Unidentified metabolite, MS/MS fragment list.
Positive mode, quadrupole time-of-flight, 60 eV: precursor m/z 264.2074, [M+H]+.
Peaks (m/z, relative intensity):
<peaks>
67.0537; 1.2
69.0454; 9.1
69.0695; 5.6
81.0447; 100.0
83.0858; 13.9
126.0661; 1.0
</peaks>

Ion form [M+H]+; neutral M computed as 264.2074 - 1.0073 = 263.2001.
5 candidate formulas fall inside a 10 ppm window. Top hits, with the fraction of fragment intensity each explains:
C15H25N3O +1.4 ppm, 100%
C12H26FN3O2 -3.0 ppm, 15%
C13H30NO2P -4.9 ppm, 92%
C14H30ClNO -5.6 ppm, 0%
C8H22FN9 +7.2 ppm, 23%
m/z 69.0454 -> C3H5N2+ (from C15H25N3O); no match within C13H30NO2P.
C15H25N3O explains the most fragment signal, so it is taken as the formula (+1.4 ppm, 5 rings plus double bonds).
Given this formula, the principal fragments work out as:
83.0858 C6H11+, loss of C9H15N3O
81.0447 C4H5N2+, loss of C11H21NO
69.0695 C5H9+, loss of C10H17N3O
69.0454 C3H5N2+, loss of C12H21NO
Taken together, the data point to n1(CC(=O)NC2CC(C)(C)CC(C)(C)C2)cccn1 (C15H25N3O).
